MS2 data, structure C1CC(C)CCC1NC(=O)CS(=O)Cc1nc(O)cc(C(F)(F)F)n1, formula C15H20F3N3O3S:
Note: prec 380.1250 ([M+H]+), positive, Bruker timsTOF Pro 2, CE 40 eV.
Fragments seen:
224.9949:100 105.9962:34 220.9996:33 192.0385:28 97.1016:28 179.0431:18 178.0351:11 181.0043:8 202.0902:7 138.0164:7 204.9881:4 156.1384:4 206.9839:4 193.0230:4 248.9941:3 90.0010:2
Ion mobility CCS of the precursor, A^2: 182.3
